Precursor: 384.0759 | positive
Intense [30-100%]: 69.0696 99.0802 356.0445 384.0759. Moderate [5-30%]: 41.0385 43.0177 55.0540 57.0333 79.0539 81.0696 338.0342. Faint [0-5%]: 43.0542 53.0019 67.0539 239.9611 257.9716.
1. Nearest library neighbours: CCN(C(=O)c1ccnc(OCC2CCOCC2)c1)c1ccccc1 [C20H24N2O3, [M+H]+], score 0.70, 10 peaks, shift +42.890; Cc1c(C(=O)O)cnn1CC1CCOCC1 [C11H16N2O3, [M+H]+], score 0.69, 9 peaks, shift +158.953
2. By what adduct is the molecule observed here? [M+H]+
3. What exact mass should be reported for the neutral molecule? 383.0691
4. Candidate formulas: C20H10ClN7 (0.0 ppm), C18H19Cl2NO4 (-1.3 ppm), C11H18ClF4N3O3S (-1.9 ppm); 83 CHNOPSFCl formulas within 5 ppm
5. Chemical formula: C18H19Cl2NO4
6. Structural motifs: ester, benzene ring, pyridine, aryl chloride
7. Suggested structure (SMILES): CCOC(=O)c1cn(CC2CCOCC2)c2cc(Cl)cc(Cl)c2c1=O
8. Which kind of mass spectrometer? Orbitrap ID-X, MSn scans merged into one pseudo-MS2
9. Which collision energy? merged NCE 20/30/40/60
